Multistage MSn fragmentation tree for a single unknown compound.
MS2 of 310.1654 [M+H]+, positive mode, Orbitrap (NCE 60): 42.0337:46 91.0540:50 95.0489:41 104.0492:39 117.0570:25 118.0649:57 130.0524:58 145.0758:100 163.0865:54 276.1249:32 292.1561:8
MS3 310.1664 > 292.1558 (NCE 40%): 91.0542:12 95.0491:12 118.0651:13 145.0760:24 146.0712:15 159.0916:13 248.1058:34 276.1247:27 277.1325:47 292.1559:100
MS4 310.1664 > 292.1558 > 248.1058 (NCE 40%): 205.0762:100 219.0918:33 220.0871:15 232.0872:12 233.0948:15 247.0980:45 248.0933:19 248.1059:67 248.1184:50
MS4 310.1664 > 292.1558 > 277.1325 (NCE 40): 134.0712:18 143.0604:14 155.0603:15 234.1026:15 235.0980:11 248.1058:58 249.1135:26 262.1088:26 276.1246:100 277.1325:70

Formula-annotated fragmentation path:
C17H20N5O+ -(H2O)-> C17H18N5+ -(C2H6N)-> C15H12N4+
C17H20N5O+ -(H2O)-> C17H18N5+ -(CH3)-> C16H15N5+
{"formula": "C17H19N5O", "smiles": "CN(C)c1cc(C#N)cc(C(=O)Nc2n[nH]c(C3CC3)c2C)c1"}
